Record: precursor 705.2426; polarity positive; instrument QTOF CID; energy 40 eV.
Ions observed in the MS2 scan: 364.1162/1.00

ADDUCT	[2M+Na]+
FORMULA	C19H19NO5
RDBE	11
